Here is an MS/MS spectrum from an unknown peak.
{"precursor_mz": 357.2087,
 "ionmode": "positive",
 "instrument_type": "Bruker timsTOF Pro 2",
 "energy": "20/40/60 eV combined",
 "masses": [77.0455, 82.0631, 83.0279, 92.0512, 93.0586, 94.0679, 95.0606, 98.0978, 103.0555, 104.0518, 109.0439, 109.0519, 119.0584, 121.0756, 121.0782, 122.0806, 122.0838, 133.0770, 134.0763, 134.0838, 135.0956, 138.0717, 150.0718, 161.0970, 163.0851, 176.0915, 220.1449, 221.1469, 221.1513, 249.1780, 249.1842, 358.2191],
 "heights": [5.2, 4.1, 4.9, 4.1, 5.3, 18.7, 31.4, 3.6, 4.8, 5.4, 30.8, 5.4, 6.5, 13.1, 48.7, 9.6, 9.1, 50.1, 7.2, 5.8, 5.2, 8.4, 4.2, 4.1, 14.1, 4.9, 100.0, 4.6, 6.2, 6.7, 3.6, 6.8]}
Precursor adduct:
[M+H]+
From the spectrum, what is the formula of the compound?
C20H25FN4O
Resolved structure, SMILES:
Cn1cc(C2C(CNCc3ccccc3F)CCC(=O)N2C2CC2)cn1
